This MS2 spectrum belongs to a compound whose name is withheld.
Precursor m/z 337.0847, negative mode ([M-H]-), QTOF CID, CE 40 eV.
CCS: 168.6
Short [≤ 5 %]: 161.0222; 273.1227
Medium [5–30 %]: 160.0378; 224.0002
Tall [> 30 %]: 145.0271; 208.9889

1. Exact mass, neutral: 338.0912
2. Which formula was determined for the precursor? C13H16F3N2O3S-
3. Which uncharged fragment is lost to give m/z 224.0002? C6H11NO
4. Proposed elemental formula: C13H17F3N2O3S
5. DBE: 5
6. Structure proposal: c1ccc(C(F)(F)F)cc1S(=O)(=O)NC(C(N)=O)C(C)CC
7. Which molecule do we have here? 3-methyl-2-[3-(trifluoromethyl)benzenesulfonamido]pentanamide
